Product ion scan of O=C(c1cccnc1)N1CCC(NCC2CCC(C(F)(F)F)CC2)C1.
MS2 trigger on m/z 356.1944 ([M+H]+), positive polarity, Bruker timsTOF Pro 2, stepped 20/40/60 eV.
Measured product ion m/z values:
78.034 35 C5H4N+
106.029 69 C6H4NO+
108.045 4 C6H6NO+
125.077 3 C8H10F+
175.087 22 C10H11N2O+
192.114 5 C10H14N3O+
328.163 5 C16H21F3N3O+
356.195 100 C18H25F3N3O+
